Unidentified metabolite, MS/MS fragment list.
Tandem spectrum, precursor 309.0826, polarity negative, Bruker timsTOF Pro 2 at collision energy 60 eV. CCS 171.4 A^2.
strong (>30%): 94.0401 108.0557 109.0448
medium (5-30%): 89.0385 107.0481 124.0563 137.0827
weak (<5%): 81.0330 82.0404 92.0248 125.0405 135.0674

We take [M-H]-, so the intact neutral weighs 309.0826 + 1.0073 = 310.0899 Da.
Neutral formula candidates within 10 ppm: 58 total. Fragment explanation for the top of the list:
C13H15FN4O2S -0.3 ppm, 100%
C11H9F3N8 -1.1 ppm, 100%
C10H13F3N4O4 +3.2 ppm, 100%
C16H14N4OS +3.4 ppm, 100%
C8H10F4N8O -4.8 ppm, 100%
Tied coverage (C13H15FN4O2S / C11H9F3N8). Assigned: C13H15FN4O2S | -0.3 ppm | RDBE 8
Fragment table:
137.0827 C6H9N4-, loss of C7H5FO2S
108.0557 C5H6N3-, loss of C8H8FNO2S
94.0401 C4H4N3-, loss of C9H10FNO2S
89.0385 C7H5-, loss of C6H9FN4O2S
These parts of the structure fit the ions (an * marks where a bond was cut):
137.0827 *N1CCC(c2nnc[nH]2)C1
89.0385 *c1cc(*)cc(C)c1
This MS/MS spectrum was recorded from c1c(C)cc(F)cc1S(=O)(=O)N1CCC(c2nnc[nH]2)C1, which has the formula C13H15FN4O2S.
